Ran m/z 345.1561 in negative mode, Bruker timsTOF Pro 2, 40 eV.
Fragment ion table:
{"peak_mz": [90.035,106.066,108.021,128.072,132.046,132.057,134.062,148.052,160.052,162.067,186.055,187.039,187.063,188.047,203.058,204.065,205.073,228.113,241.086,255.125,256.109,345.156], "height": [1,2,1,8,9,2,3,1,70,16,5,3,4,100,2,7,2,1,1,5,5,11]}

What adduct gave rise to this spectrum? [M-H]-
What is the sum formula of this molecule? C17H22N4O4
What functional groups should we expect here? ester; amide; pyrazole; pyrimidine
Give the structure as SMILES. c1(=O)c(CC(=O)NC2(C(=O)OCC)CCCC2)c(C)[nH]c2ccnn12
